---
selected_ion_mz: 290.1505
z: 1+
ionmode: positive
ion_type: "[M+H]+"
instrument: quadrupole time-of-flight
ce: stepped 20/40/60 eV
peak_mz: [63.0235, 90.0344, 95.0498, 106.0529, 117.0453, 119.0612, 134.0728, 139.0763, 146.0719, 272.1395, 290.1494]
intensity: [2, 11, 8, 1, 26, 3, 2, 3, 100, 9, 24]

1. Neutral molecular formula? C15H19N3O3
2. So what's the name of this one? 3-[(5-cyano-6-methylpyridin-2-yl)amino]-2-(oxan-4-yl)propanoic acid
3. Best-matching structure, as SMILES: Cc1nc(NCC(C(=O)O)C2CCOCC2)ccc1C#N
